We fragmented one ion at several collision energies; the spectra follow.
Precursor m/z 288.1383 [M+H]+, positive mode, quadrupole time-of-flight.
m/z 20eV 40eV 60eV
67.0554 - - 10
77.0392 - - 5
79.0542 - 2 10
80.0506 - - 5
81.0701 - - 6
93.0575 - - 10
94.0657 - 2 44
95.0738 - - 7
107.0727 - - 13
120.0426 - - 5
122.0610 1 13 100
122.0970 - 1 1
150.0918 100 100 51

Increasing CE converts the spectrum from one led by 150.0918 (C9H12NO+) to one led by 122.0610 (C7H8NO+).
Fragments: 150.0918 C9H12NO+; 122.0610 C7H8NO+; 107.0727 C7H9N+; 94.0657 C6H8N+; 79.0542 C6H7+
Formula: C12H21N3O3S
Smiles: CCn1c(C)cc(C(=O)NCC(C)S(N)(=O)=O)c1C
